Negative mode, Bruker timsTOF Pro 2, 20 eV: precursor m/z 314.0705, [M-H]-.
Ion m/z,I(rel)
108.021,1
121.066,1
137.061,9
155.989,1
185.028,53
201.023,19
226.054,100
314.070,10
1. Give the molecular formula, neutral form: C13H17NO6S
2. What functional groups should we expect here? carboxylic acid, sulfonamide, benzene ring, morpholine
3. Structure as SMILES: CCOc1ccc(S(=O)(=O)N2CCOCC2C(=O)O)cc1
